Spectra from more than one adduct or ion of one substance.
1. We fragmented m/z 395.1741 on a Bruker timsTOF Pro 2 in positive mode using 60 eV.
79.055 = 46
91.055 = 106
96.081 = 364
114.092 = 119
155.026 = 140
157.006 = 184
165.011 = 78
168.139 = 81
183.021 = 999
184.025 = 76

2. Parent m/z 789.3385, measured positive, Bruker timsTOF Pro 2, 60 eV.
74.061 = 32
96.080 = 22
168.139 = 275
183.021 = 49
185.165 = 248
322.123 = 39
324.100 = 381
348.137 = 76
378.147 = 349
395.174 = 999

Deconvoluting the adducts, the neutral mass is 394.1668 from 395.1741 as [M+H]+, 394.1656 from 789.3385 as [2M+H]+.
formula	C20H27ClN2O4
fragments	from the [M+H]+ precursor, 183.021 C9H8ClO2+; 157.006 C7H6ClO2+; 155.026 C8H8ClO+; 114.092 C6H12NO+; 96.081 C6H10N+
smiles	NC1CCOC(C2CCN(C(=O)Cc3cc(Cl)c4c(c3)OCCO4)CC2)C1
name	1-[4-(4-aminooxan-2-yl)piperidin-1-yl]-2-(8-chloro-2,3-dihydro-1,4-benzodioxin-6-yl)ethan-1-one
